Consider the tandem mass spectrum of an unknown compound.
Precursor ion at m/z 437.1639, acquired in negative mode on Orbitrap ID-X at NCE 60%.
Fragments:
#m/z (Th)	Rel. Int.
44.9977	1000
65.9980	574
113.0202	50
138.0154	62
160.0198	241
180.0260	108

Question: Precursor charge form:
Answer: [M+HCOO]-
Question: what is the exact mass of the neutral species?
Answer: 392.1660
Question: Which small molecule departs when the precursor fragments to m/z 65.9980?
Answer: C17H23F2N3O4
Question: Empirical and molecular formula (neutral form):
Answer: C19H22F2N4O3
Question: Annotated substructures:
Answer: amide; urea; benzene ring; piperazine; aryl fluoride
Question: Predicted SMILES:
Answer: CC(C)C(=O)N1CCN(C(=O)NCc2cc(-c3ccc(F)cc3F)on2)CC1
